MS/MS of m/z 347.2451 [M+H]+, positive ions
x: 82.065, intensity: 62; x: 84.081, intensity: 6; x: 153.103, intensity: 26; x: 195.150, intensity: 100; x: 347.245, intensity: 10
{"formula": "C19H30N4O2", "rdbe": "7", "groups": "amide; tertiary amine; pyridine; pyrrolidine", "smiles": "CN(C)Cc1cc(OC2CCN(CC(=O)NCC3CCC3)C2)ccn1", "instrument": "Bruker timsTOF Pro 2", "collision_energy": "20/40/60 eV combined", "ccs": "184.0"}
